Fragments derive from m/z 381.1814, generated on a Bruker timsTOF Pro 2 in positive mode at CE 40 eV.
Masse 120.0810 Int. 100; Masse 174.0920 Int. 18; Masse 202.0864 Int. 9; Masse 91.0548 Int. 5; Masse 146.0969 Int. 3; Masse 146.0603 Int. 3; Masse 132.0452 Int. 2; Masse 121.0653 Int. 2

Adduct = [M+H]+
Formula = C22H24N2O4
Fragments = 202.0864 C12H12NO2+; 174.0920 C11H12NO+; 146.0969 C10H12N+; 120.0810 C8H10N+; 91.0548 C7H7+
Diagnostic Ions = 120.0810 = phenylalanine immonium, 91.0548 = benzyl/tropylium
Rdbe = 12
Smiles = COC(=O)C(Cc1ccccc1)NC(=O)C1CC(=O)N(c2ccc(C)cc2)C1
